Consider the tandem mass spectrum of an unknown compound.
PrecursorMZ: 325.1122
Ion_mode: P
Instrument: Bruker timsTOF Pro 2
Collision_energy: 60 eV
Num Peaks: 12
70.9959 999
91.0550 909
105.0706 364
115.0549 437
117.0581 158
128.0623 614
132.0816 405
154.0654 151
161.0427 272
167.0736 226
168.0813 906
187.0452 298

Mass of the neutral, [M+H]+ basis: 325.1122 - 1.0073 = 324.1049 Da
Accurate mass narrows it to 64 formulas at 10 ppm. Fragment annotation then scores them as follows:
C17H16N4OS +1.4 ppm, 100%
C14H17FN4O2S -2.2 ppm, 100%
C10H13FN10S +6.1 ppm, 100%
Tied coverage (C17H16N4OS / C10H13FN10S). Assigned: C17H16N4OS | +1.4 ppm | RDBE 12
What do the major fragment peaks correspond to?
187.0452 C11H9NS+, loss of C6H8N3O
105.0706 C8H9+, loss of C9H8N4OS
91.0550 C7H7+, loss of C10H10N4OS; benzyl/tropylium
Likely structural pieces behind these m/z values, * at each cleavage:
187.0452 *c1csc(CCc2ccccc2)n1
105.0706 *CCc1ccccc1
91.0550 *Cc1ccccc1
The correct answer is N-{[2-(2-phenylethyl)-1,3-thiazol-4-yl]methyl}pyrazine-2-carboxamide, C17H16N4OS, SMILES O=C(NCc1csc(CCc2ccccc2)n1)c1cnccn1.
